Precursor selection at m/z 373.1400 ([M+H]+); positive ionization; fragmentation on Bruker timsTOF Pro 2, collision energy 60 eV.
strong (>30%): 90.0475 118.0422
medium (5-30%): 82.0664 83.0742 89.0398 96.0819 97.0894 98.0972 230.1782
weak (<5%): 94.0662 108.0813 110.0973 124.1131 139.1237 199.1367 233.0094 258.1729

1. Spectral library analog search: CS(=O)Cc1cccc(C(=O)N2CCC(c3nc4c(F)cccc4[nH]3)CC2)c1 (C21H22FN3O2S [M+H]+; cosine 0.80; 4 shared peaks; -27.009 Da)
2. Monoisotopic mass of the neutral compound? 372.1319
3. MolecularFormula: C17H22F2N2O3S
4. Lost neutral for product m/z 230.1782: C2HF2O3S
5. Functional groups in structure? amide, sulfone, tertiary amine, benzene ring, pyrrolidine
6. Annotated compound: 3-[4-(difluoromethanesulfonylmethyl)benzoyl]-9-methyl-3,9-diazabicyclo[4.2.1]nonane
7. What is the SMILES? CN1C2CCC1CN(C(=O)c1ccc(CS(=O)(=O)C(F)F)cc1)CC2
